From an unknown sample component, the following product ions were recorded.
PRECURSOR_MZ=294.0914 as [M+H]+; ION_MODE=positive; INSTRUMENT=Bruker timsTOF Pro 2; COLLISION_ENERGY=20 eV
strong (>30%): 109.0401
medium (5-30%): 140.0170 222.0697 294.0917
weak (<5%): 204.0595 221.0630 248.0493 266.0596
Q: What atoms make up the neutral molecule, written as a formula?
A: C13H15N3O3S
Q: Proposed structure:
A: O=C(Nc1cc(C)c(C(=O)OCC)s1)c1ccn(C)n1
